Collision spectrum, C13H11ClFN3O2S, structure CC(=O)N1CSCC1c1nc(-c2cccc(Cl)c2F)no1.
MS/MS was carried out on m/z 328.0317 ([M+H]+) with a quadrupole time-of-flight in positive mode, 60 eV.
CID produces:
88.0222:100[C3H6NS+] 108.0248:4 108.9846:6 116.9907:2 123.9953:8 128.9910:20 135.0365:2 136.0437:8 144.0020:8 156.0017:2 156.9972:3 171.0128:25[C7H5ClFN2+]
Collision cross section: 167.5
